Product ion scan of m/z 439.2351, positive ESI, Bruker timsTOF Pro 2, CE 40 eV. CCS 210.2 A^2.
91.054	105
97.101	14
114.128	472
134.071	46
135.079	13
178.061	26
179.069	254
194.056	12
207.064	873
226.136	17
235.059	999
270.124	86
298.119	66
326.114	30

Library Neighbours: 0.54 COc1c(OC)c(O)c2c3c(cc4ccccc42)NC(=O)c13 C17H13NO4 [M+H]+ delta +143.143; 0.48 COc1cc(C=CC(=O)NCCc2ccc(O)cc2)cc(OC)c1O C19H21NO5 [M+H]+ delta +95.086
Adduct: [M+H]+
Candidate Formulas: C25H26N8 (-0.5 ppm), C13H33ClF2N8O4 (-0.7 ppm), C24H30N4O4 (+2.6 ppm), C19H30F4N4O3 (+5.5 ppm), C21H36F2O5S (+6.1 ppm); 114 CHNOPSFCl formulas within 10 ppm
Formula: C24H30N4O4
Diagnostic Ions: 91.054 = benzyl/tropylium
Smiles: CC1CCCC(C)N1C(=O)Cn1nc2c(cc1=O)CN(C(=O)OCc1ccccc1)CC2
